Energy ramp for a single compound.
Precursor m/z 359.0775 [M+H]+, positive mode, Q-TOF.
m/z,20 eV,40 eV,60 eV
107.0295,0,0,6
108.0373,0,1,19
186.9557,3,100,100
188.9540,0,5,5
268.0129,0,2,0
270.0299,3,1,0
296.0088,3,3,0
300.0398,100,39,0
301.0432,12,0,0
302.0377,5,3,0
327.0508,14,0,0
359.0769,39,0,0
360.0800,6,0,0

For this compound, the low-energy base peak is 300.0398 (C13H16BrFNO+) and the high-energy base peak is 186.9557 (C7H5BrF+).
Which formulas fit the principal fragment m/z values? 327.0508 C14H17BrFN2O+, 300.0398 C13H16BrFNO+, 186.9557 C7H5BrF+, 108.0373 C7H5F+. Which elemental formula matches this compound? C15H20BrFN2O2. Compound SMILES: CNC(=O)C1(COC)CCCN1Cc1c(F)cccc1Br.
